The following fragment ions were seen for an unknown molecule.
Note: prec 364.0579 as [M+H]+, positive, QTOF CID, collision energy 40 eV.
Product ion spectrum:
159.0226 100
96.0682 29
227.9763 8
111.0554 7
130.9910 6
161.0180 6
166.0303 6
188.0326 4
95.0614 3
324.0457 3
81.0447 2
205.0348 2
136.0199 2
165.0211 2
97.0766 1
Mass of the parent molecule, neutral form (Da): 363.0501
Q: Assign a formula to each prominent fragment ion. 227.9763 C8H3FNO4S+, 188.0326 C8H5F3NO+, 166.0303 C8H5FNO2+, 159.0226 C5H7N2O2S+, 130.9910 C3H3N2O2S+, 96.0682 C5H8N2+
Anyone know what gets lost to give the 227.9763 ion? C5H10F2N2
Which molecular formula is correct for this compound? C13H12F3N3O4S
Hydrogen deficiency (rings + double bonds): 8
Functional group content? carboxylic acid; aniline nitrogen; sulfonamide; benzene ring; pyrazole; trifluoromethyl
Output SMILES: CCn1cc(S(=O)(=O)Nc2ccc(C(=O)O)c(C(F)(F)F)c2)cn1
Molecule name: 4-(1-ethyl-1H-pyrazole-4-sulfonamido)-2-(trifluoromethyl)benzoic acid
